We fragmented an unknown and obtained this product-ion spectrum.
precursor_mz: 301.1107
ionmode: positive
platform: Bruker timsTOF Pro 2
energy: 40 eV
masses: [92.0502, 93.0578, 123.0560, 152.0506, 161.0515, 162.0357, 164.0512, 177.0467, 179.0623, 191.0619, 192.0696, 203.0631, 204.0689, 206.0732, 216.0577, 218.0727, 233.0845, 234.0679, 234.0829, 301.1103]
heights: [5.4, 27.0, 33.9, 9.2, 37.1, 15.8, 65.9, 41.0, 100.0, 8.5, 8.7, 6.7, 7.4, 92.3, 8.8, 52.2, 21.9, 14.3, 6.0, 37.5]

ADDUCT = [M+H]+
FORMULA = C15H13FN4O2
GROUPS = benzene ring; pyrimidine; aryl fluoride
SMILES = Cc1cc2c(=O)n(Cc3noc(C4CC4)n3)cnc2cc1F
